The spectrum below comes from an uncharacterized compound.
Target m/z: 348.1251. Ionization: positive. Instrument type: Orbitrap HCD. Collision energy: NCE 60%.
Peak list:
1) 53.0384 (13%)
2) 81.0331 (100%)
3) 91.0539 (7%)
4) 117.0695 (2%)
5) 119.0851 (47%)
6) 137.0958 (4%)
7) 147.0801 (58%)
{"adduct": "[M+H]+", "formula": "C18H21NO4S", "smiles": "Cc1cc(C)c(C(=O)N2CC(S(=O)(=O)Cc3ccco3)C2)c(C)c1"}
